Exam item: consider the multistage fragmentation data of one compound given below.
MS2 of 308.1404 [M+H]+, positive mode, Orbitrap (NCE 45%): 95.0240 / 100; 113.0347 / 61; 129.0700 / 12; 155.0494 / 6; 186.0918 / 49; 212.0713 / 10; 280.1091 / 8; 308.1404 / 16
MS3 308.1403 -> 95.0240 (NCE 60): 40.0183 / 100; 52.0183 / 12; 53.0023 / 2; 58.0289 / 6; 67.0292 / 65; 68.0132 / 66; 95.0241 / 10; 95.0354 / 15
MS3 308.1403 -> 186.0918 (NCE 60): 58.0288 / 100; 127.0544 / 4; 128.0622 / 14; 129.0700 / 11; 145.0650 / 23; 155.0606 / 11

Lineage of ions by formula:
C18H18N3O2+ -(C14H15NO)-> C4H3N2O+
C18H18N3O2+ -(C6H6N2O)-> C12H12NO+
FORMULA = C18H17N3O2
CLASS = Naphthalenes / Naphthalenecarboxylic acids and derivatives
NAME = Orteronel
SMILES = CNC(=O)c1ccc2cc(C3(O)CCn4cncc43)ccc2c1
